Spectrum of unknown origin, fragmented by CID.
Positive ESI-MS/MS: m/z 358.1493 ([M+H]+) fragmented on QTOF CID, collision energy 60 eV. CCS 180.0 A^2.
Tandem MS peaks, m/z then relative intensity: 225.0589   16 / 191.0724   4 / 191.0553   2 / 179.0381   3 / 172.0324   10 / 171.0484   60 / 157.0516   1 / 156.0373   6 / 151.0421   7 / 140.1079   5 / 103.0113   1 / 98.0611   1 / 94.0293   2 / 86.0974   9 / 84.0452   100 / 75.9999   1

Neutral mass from [M+H]+: 358.1493 - 1.0073 = 357.1420 Da.
Mass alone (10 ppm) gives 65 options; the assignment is C15H18F3N5O2, error +2.1 ppm, RDBE 8.
Assigned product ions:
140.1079 C8H14NO+, loss of C7H5F3N4O
86.0974 C5H12N+, loss of C10H7F3N4O2
84.0452 C4H6NO+, loss of C11H13F3N4O
The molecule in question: 4-{3-[1-methyl-3-(trifluoromethyl)-1H-pyrazol-4-yl]-1,2,4-oxadiazol-5-yl}-1-(2-methylpropyl)pyrrolidin-2-one (C15H18F3N5O2), SMILES CC(C)CN1CC(c2nc(-c3cn(C)nc3C(F)(F)F)no2)CC1=O.
